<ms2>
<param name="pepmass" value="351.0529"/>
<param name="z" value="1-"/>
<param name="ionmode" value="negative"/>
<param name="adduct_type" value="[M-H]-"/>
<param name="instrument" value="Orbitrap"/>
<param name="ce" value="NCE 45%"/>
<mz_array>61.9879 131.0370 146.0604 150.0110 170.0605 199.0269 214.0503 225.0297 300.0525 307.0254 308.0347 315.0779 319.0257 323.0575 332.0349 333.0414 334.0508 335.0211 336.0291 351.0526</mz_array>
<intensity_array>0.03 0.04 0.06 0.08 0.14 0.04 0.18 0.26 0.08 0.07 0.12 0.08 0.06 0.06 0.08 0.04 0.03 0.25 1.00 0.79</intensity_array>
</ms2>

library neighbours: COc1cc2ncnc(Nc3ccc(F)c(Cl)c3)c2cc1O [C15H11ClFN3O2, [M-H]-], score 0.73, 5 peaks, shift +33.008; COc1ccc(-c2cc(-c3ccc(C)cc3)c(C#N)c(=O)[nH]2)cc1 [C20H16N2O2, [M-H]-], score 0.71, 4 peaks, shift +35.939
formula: C19H13ClN2O3
fragments: 336.0291 C18H9ClN2O3-, 335.0211 C18H8ClN2O3-, 225.0297 C12H5N2O3-, 214.0503 C12H8NO3-, 170.0605 C11H8NO-
name: Antifungal agent 1
smiles: Clc1ccc(NC2=CC(=O)c3c(c4cc(O)ccc4n3C)C2=O)cc1
